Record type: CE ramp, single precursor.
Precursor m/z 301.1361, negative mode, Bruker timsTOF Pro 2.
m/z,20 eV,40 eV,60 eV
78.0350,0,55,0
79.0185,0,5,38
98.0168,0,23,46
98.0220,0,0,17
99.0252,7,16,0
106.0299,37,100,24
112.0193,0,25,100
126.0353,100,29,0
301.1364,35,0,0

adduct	[M-H]-
fragments	126.0353 C9H4N-, 106.0299 C6H4NO-, 79.0185 C5H3O-, 78.0350 C5H4N-
formula	C17H19FN2O2
smiles	CCc1ccc(C(C)NC(=O)Cn2cc(F)ccc2=O)cc1
